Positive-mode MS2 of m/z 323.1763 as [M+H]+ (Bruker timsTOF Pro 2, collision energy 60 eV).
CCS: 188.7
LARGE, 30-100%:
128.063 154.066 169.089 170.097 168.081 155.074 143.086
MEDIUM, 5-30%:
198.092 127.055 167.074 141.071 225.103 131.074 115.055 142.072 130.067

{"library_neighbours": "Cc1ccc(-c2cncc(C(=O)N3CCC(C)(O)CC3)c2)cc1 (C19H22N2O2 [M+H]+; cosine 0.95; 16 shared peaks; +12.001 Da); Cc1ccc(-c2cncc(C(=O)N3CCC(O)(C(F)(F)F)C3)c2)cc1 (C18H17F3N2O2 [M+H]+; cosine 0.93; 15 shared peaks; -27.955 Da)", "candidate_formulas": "C12H24ClFN6O (+1.9 ppm), C20H22N2O2 (+2.8 ppm), C10H23FN8OS (-2.9 ppm), C14H27ClN2O4 (+9.6 ppm); 28 CHNOPSFCl formulas within 10 ppm", "formula": "C20H22N2O2", "groups": "amide, alcohol, benzene ring, pyridine, pyrrolidine", "smiles": "Cc1ccc(-c2cncc(C(=O)N3CCC(O)(C4CC4)C3)c2)cc1"}
